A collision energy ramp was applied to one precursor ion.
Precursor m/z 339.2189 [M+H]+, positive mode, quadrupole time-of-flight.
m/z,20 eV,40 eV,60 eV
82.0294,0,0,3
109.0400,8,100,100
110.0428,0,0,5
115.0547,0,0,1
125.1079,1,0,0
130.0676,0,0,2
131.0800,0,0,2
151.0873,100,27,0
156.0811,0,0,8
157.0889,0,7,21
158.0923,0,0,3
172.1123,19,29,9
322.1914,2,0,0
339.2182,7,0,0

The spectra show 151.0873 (C8H11N2O+) as the strongest signal at low energy, with 109.0400 (C5H5N2O+) taking its place at high energy.
1. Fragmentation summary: 172.1123 C12H14N+; 157.0889 C11H11N+; 151.0873 C8H11N2O+; 109.0400 C5H5N2O+
2. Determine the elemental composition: C20H26N4O
3. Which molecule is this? N-[2-(1,7-dimethyl-1H-indol-3-yl)ethyl]-5-methyl-1-(propan-2-yl)-1H-pyrazole-4-carboxamide
4. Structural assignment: Cc1cccc2c(CCNC(=O)c3cnn(C(C)C)c3C)cn(C)c12
